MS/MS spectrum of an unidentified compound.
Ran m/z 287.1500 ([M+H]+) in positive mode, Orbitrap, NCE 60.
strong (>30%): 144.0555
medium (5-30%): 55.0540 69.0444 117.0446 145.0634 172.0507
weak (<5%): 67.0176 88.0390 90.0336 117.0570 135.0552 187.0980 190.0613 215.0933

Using [M+H]+, the arithmetic 287.1500 - 1.0073 gives 286.1427 Da for M.
A 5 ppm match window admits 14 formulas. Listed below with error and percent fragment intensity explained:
C15H18N4O2 -0.9 ppm, 100%
C10H19ClN8 +2.1 ppm, 29%
C8H18N10S -3.3 ppm, 24%
C8H15FN10O +4.5 ppm, 40%
m/z 88.0390 fits C15H18N4O2 (as C3H6NO2+) and rules out C8H15FN10O.
Looks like C15H18N4O2 is the answer: fragments fit, -0.9 ppm, RDBE 9.
What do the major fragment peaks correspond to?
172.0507 C9H6N3O+, loss of C6H13NO
144.0555 C8H6N3+, loss of C7H13NO2
117.0446 C7H5N2+, loss of C8H14N2O2
69.0444 C3H5N2+, loss of C12H14N2O2
55.0540 C4H7+, loss of C11H12N4O2
Confirmed: CC1CCOCCN1C(=O)c1ccnc(-n2cccn2)c1 (C15H18N4O2).
